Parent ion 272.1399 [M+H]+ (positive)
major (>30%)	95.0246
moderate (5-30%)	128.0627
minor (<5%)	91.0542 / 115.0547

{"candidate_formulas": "C8H17N9S (-0.5 ppm), C15H17N3O2 (+2.0 ppm), C12H18FN3O3 (-2.2 ppm), C12H21ClF3N (+4.3 ppm); 18 CHNOPSFCl formulas within 10 ppm", "formula": "C15H17N3O2", "smiles": "O=C(NCC1CCOC1c1ccccc1)c1cc[nH]n1", "instrument": "Bruker timsTOF Pro 2", "collision_energy": "60 eV", "ccs": "161.2"}
